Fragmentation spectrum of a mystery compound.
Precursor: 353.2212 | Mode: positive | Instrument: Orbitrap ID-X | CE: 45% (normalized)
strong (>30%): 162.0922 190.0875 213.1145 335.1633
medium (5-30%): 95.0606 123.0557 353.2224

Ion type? [M+Na]+. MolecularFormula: C20H30N2O2. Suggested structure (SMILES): CC(C)(C)CC(=O)NCC(=O)N1CCCC1CCc1ccccc1.
